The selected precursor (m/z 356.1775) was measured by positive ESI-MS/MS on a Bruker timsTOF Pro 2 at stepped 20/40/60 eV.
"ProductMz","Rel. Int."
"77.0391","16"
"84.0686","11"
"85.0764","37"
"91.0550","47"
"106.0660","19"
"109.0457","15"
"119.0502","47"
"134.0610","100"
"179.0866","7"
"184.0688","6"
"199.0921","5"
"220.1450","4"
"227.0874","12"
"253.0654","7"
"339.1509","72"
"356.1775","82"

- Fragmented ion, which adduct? [M+H]+
- Which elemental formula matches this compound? C20H22FN3O2
- Compound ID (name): 1-{4-[3-(aminomethyl)benzoyl]piperazin-1-yl}-2-(2-fluorophenyl)ethan-1-one
- Can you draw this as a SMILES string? NCc1cccc(C(=O)N2CCN(C(=O)Cc3ccccc3F)CC2)c1
